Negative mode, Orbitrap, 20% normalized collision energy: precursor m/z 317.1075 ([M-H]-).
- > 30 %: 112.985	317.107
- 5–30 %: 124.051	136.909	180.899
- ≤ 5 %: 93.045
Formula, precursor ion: C15H17N4O2S-
Propose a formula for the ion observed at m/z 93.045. C5H5N2-
What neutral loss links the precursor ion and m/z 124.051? C10H11NOS
What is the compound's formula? C15H18N4O2S
Suggested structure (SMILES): CC(=O)Nc1cnn(C2CCN(C(=O)c3cc(C)cs3)C2)c1
